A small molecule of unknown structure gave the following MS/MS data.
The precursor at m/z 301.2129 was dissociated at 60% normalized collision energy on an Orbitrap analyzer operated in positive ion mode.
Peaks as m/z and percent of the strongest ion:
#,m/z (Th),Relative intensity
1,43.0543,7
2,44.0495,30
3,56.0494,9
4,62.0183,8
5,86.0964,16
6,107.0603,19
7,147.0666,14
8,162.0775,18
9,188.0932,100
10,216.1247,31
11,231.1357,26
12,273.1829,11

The [M+H]+ assignment implies a neutral mass of 301.2129 - 1.0073 = 300.2056 Da.
Within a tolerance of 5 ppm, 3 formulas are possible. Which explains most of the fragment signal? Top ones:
C16H24N6 -2.1 ppm, 97%
C15H28N2O4 +2.4 ppm, 21%
C18H27F3 -2.9 ppm, 15%
The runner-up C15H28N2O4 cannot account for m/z 188.0932, which C16H24N6 explains as C9H10N5+.
Selected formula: C16H24N6 (error -2.1 ppm, RDBE 8).
Assign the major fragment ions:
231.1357 C11H15N6+, loss of C5H10
216.1247 C11H14N5+, loss of C5H11N
188.0932 C9H10N5+, loss of C7H15N
162.0775 C7H8N5+, loss of C9H17N
44.0495 C2H6N+, loss of C14H19N5
Fragment-to-structure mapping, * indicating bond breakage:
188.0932 *N(*)c1ccc2nnc(C3CCC3)n2n1
The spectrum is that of 1-{3-CYCLOBUTYL-[1,2,4]TRIAZOLO[4,3-B]PYRIDAZIN-6-YL}-4-(PROPAN-2-YL)PIPERAZINE, C16H24N6, SMILES N1(C(C)C)CCN(c2ccc3nnc(C4CCC4)n3n2)CC1.
